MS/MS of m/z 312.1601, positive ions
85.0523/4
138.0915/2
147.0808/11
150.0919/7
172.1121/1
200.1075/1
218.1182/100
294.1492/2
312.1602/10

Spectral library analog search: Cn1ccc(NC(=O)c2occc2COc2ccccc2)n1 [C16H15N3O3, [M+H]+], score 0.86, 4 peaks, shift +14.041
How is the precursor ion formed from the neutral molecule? [M+H]+
exact_mass_neutral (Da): 311.1521
Best-fit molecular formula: C19H21NO3
Note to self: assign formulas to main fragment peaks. 218.1182 C13H16NO2+, 150.0919 C9H12NO+, 147.0808 C10H11O+, 85.0523 C4H7NO+
Structure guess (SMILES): O=C(COc1ccc2c(c1)CCC2)NCCOc1ccccc1
Instrument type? Bruker timsTOF Pro 2
Which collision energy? 20 eV
Collision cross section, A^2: 184.5
